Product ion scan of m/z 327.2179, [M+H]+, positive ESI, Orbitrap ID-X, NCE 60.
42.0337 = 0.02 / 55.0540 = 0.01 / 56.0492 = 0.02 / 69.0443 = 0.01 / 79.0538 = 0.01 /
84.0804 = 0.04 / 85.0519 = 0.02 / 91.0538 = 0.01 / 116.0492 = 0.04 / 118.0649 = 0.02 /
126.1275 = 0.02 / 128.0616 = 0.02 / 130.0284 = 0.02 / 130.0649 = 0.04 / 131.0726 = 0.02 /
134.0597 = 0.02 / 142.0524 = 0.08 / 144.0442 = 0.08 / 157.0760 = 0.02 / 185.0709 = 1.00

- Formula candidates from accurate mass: C19H26N4O (-0.1 ppm), C15H31FO6 (+0.5 ppm), C9H24F2N10O (+1.1 ppm), C14H26F4N4 (+3.9 ppm); 11 CHNOPSFCl formulas within 5 ppm
- Which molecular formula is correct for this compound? C19H26N4O
- Proposed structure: CC(C)N1CCC(NC(=O)c2cn(C)nc2-c2ccccc2)CC1
